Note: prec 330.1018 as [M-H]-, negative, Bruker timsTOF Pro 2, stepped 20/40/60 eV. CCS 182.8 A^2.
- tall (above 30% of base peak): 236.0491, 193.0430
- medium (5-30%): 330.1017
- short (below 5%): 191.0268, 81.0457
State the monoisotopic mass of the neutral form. 331.1088. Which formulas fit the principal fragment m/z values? 236.0491 C12H11ClNO2-, 193.0430 C11H10ClO-. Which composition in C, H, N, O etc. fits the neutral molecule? C17H18ClN3O2. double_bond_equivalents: 10. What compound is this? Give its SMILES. Cc1[nH]cnc1CNC(=O)C1CC12CCOc1ccc(Cl)cc12.
